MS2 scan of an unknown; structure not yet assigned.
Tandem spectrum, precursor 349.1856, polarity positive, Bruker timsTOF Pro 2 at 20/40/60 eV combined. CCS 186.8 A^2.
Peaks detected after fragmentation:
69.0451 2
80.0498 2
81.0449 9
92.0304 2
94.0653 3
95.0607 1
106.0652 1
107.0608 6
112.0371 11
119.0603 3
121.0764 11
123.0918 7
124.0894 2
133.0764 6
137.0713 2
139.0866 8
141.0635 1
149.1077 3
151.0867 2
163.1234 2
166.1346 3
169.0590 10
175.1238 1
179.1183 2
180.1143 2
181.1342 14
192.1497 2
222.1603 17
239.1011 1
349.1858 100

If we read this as [M+H]+, the neutral should be 349.1856 - 1.0073 = 348.1783 Da.
Taking C15H23F3N4O2 from the 43 candidates at 10 ppm (+2.9 ppm error, RDBE 5).
Fragment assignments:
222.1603 C12H20N3O+, loss of C3H4F3NO
169.0590 C5H8F3N2O+, loss of C10H16N2O
139.0866 C7H11N2O+, loss of C8H13F3N2O
123.0918 C7H11N2+, loss of C8H13F3N2O2
121.0764 C7H9N2+, loss of C8H15F3N2O2
112.0371 C3H5F3N+, loss of C12H19N3O2
81.0449 C4H5N2+, loss of C11H19F3N2O2
Each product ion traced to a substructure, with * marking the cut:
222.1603 *CN1CC(CO)C(c2cnn(C(C)C)c2)C1
123.0918 *C(*)c1cnn(C(C)C)c1
121.0764 *C(*)c1cnn(C(C)C)c1
What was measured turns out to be C(F)(F)(F)CNC(=O)CN1CC(CO)C(c2cnn(C(C)C)c2)C1, i.e. C15H23F3N4O2.
